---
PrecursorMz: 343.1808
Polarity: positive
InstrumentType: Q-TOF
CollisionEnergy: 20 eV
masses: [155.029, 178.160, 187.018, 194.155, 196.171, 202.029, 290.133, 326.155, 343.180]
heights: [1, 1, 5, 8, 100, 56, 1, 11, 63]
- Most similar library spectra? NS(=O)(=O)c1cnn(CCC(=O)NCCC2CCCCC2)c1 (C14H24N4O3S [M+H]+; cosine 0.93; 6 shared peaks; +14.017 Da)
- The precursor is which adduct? [M+H]+
- Which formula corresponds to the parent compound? C15H26N4O3S
- Identify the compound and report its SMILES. NS(=O)(=O)c1cnn(CCC(=O)NCCCC2CCCCC2)c1
